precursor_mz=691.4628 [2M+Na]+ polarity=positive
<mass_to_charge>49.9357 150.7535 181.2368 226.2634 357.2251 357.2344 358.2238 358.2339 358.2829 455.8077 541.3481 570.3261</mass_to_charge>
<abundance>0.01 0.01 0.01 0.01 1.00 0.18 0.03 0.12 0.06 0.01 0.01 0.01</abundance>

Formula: C18H30N4O2
Instrument: Bruker timsTOF Pro 2
Collision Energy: 20 eV
Ccs: 269.5
